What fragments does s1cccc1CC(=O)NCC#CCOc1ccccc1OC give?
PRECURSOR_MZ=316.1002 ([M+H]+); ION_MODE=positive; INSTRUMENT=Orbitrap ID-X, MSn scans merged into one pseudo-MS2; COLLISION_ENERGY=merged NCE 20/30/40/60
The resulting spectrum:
44.9794 / 7
53.0386 / 14 "C4H5+"
68.0493 / 62 "C4H6N+"
89.0384 / 3 "C7H5+"
97.0105 / 84 "C5H5S+"
115.0541 / 8 "C9H7+"
143.0490 / 5 "C10H7O+"
160.0755 / 3 "C10H10NO+"
175.0753 / 14 "C11H11O2+"
192.0476 / 100 "C10H10NOS+"
192.1017 / 4 "C11H14NO2+"
193.0554 / 4 "C10H11NOS+"
